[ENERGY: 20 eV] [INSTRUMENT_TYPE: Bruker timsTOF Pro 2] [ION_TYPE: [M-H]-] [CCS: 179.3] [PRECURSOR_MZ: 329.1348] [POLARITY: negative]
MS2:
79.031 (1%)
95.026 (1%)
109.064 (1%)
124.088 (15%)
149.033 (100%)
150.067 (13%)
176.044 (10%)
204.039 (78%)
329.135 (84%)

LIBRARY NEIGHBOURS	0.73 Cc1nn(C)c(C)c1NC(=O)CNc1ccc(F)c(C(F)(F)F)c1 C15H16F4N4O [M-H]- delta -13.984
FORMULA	C13H17F3N6O
FRAGMENTS	204.039 C7H5F3N3O-, 149.033 C5H4F3N2-, 124.088 C6H10N3-
SMILES	N(Cc1cc(C(F)(F)F)nn1C)C(=O)Nc1cn(C)nc1CC
